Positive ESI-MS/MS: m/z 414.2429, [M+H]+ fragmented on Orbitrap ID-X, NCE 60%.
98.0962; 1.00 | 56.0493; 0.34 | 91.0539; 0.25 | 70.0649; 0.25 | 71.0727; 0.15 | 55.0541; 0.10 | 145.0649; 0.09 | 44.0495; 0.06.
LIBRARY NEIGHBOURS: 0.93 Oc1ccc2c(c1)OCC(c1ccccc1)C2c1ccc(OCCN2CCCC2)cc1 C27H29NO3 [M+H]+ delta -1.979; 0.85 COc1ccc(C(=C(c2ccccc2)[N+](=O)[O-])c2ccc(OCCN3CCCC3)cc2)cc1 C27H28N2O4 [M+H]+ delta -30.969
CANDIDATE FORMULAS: C28H31NO2 (+0.3 ppm), C21H28FN7O (+4.1 ppm), C19H38Cl2FN3O (-4.8 ppm); 34 CHNOPSFCl formulas within 5 ppm
FORMULA: C28H31NO2
FRAGMENTS: 145.0649 C10H9O+, 98.0962 C6H12N+, 91.0539 C7H7+, 71.0727 C4H9N+, 70.0649 C4H8N+, 56.0493 C3H6N+, 55.0541 C4H7+, 44.0495 C2H6N+
CLASS: Benzenoids > Naphthalenes > Phenylnaphthalenes
NAME: Lasofoxifene
SMILES: Oc1ccc2c(c1)CCC(c1ccccc1)C2c1ccc(OCCN2CCCC2)cc1
